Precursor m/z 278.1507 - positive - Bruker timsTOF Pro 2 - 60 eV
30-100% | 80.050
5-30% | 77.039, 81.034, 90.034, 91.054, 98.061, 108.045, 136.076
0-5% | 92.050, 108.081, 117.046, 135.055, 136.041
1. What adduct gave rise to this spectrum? [M+H]+
2. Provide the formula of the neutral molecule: C14H19N3O3
3. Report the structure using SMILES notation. CCOc1cccc(CC(=O)NC2(C)CCNC2=O)n1
